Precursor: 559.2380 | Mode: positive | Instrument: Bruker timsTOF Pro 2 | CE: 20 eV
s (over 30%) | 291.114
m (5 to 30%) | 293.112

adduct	[2M+Na]+
neutral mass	268.1245
formula	C13H20N2O2S
